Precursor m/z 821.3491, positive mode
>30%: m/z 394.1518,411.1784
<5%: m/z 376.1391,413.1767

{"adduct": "[2M+H]+", "formula": "C20H22N6O4", "precursor_ion": "C40H45N12O8+", "instrument": "Bruker timsTOF Pro 2", "collision_energy": "20/40/60 eV combined", "ccs": "264.9"}
